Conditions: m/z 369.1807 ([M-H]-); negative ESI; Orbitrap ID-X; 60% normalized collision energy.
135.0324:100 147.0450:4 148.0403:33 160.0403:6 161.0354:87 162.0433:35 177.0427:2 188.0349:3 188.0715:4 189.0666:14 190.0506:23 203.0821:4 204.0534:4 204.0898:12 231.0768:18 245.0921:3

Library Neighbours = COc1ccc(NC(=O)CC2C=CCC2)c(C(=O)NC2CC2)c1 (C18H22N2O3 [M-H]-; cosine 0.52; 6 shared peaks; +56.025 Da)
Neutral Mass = 370.1893
Formula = C21H26N2O4
Precursor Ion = C21H25N2O4-
Fragments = 190.0506 C10H8NO3-, 162.0433 C8H6N2O2-, 161.0354 C8H5N2O2-, 148.0403 C8H6NO2-, 135.0324 C7H5NO2-
Smiles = Cc1ccccc1CC(C)(C)NCC(O)c1ccc(O)c2c1OCC(=O)N2
